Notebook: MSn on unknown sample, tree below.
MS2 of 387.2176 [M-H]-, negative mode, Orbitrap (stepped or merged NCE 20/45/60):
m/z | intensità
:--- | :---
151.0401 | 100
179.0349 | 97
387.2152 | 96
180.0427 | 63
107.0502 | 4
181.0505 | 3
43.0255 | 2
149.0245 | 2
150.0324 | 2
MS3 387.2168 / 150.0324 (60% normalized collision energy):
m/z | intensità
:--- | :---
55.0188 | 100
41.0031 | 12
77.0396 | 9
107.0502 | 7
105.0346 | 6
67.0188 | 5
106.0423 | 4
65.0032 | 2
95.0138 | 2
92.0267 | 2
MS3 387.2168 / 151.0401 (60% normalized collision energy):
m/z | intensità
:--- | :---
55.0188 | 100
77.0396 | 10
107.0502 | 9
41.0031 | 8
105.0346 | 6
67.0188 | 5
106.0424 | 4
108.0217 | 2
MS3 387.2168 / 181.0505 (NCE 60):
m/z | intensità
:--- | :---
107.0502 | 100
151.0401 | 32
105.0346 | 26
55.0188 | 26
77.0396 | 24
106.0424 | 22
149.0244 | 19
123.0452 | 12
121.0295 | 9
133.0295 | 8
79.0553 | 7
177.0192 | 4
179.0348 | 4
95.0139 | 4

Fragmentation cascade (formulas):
C23H31O5-, minus C15H25O2 gives C8H6O3-
C23H31O5-, minus C15H24O2 gives C8H7O3-
C23H31O5-, minus C14H22O gives C9H9O4-
1. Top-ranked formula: C23H32O5
2. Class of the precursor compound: Carbonyl compounds
3. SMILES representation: c1(CC2(C)C3=CCC(O)C(C)(C)C3CCC2C)c(O)cc(CO)c(C=O)c1O
4. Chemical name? Myrothecisin D
